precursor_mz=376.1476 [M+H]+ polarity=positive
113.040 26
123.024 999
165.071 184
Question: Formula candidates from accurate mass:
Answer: C21H23ClFNO2 (+0.5 ppm), C16H26ClF4NS (-2.0 ppm), C13H21N5O8 (+3.5 ppm); 51 CHNOPSFCl formulas within 5 ppm
Question: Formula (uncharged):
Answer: C21H23ClFNO2
Question: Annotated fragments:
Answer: 165.071 C10H10FO+; 123.024 C7H4FO+
Question: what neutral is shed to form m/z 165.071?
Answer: C11H14ClNO
Question: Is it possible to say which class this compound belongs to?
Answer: Carbonyl compounds
Question: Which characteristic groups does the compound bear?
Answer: ketone; alcohol; tertiary amine; benzene ring; piperidine; aryl fluoride; aryl chloride
Question: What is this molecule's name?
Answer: haloperidol
Question: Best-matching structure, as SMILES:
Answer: c1(F)ccc(C(=O)CCCN2CCC(O)(c3ccc(Cl)cc3)CC2)cc1
Question: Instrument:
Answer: Orbitrap ID-X
Question: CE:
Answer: 60% (normalized)
